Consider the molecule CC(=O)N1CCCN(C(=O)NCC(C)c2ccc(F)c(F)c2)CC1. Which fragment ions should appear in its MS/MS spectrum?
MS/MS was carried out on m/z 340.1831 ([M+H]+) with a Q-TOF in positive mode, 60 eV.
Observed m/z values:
strong (>30%): 84.0809 [C5H10N+] 100.0758 [C5H10NO+] 101.1075 [C5H13N2+] 127.0356 [C7H5F2+] 127.0874 [C6H11N2O+]
medium (5-30%): 72.0447 [C3H6NO+] 73.0759 [C3H9N2+] 84.0445 [C4H6NO+] 85.0768 [C4H9N2+] 99.0553 [C4H7N2O+] 99.0920 [C5H11N2+] 126.0917 [C7H12NO+]
weak (<5%): 71.0606 [C3H7N2+] 82.0648 [C5H8N+] 98.0838 [C5H10N2+] 169.0983 [C8H13N2O2+]
Collision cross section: 170.7
